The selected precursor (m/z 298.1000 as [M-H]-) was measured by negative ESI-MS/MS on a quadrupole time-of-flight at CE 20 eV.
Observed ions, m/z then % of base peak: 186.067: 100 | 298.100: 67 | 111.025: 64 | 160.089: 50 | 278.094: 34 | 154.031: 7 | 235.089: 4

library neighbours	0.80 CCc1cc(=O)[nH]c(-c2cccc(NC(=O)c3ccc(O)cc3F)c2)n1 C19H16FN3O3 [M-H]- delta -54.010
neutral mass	299.1070
candidate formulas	C8H16ClF2N7O (-0.1 ppm), C16H14FN3O2 (+0.9 ppm), C10H20Cl2FN5 (-2.3 ppm), C9H19F2N5S2 (+7.6 ppm), C11H20F2NO4P (-8.4 ppm); 33 CHNOPSFCl formulas within 10 ppm
formula	C16H14FN3O2
fragments	186.067 C10H8N3O-; 160.089 C9H10N3-; 111.025 C6H4FO-
smiles	Cc1cccc2[nH]c(CNC(=O)c3ccc(O)cc3F)nc12
name	2-fluoro-4-hydroxy-N-[(4-methyl-1H-1,3-benzodiazol-2-yl)methyl]benzamide
